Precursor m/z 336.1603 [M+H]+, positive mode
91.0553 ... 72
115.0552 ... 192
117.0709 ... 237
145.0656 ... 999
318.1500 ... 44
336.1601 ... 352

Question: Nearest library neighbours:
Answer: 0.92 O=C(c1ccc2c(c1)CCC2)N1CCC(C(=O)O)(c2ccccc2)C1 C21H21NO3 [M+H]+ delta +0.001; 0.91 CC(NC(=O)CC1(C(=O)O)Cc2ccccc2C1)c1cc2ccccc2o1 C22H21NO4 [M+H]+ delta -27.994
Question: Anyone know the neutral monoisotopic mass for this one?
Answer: 335.1521
Question: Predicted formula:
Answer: C21H21NO3
Question: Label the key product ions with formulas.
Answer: 318.1500 C21H20NO2+; 145.0656 C10H9O+; 117.0709 C9H9+; 115.0552 C9H7+; 91.0553 C7H7+
Question: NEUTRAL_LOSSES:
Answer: H2O (water) to 318.1500
Question: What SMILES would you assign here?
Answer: O=C(O)C1CN(C(=O)c2ccc3c(c2)CCC3)CC1c1ccccc1
Question: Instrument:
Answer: Bruker timsTOF Pro 2
Question: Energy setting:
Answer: stepped 20/40/60 eV
Question: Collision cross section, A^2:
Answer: 184.3
